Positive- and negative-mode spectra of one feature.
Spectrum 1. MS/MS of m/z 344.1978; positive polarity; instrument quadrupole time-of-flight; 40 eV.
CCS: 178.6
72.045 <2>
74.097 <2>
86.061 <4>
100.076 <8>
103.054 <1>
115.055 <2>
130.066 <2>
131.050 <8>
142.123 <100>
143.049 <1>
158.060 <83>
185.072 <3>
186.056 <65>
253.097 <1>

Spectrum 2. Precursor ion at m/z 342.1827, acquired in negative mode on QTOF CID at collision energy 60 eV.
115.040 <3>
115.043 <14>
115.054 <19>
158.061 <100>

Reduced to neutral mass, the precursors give 343.1905 from 344.1978 as [M+H]+, 343.1900 from 342.1827 as [M-H]-.
{"formula": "C19H25N3O3", "fragments": "from the [M+H]+ precursor, 186.056 C11H8NO2+; 158.060 C10H8NO+; 142.123 C8H16NO+; 100.076 C5H10NO+; 86.061 C4H8NO+", "smiles": "CCN(CC)C(=O)CCCNC(=O)Cc1cc2ccccc2c(=O)[nH]1"}
